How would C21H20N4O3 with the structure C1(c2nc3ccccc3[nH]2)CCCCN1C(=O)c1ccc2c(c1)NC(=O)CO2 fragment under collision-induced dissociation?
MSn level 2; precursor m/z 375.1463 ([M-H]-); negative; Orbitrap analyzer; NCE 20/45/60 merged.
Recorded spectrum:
41.998[201] CNO-, 118.029[22] C7H4NO-, 120.045[106] C7H6NO-, 130.053[29] C8H6N2-, 131.061[22] C8H7N2-, 146.035[29], 148.040[227] C8H6NO2-, 163.050[50] C8H7N2O2-, 167.060[92] C11H7N2-, 171.092[22] C11H11N2-, 183.092[421] C12H11N2-, 191.045[434] C9H7N2O3-, 200.118[80] C12H14N3-, 226.097[25] C13H12N3O-, 375.146[1000] C21H19N4O3-
